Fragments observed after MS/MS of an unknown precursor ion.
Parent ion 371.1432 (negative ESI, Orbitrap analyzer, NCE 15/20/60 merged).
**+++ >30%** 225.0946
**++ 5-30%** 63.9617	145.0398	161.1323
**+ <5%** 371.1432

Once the [M-H]- adduct is accounted for, M = 371.1432 + 1.0073 = 372.1505 Da.
Only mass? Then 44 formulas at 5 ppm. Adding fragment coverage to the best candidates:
C20H24N2O3S -0.8 ppm, 100%
C16H28F3O2PS +1.4 ppm, 100%
C14H25N6O2PS +2.0 ppm, 100%
C13H21FN8O2S +3.4 ppm, 100%
Tie-break: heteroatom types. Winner C20H24N2O3S (-0.8 ppm, RDBE 10); runner-up C16H28F3O2PS needs more element kinds.
Assigned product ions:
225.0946 C12H17O2S-, loss of C8H6N2O
161.1323 C12H17-, loss of C8H6N2O3S
145.0398 C8H5N2O-, loss of C12H18O2S
63.9617 O2S-, loss of C20H23N2O
Final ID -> Cc1cc(C(C)(C)C)cc(C)c1S(=O)(=O)N1CC(=O)Nc2ccccc21 | C20H24N2O3S
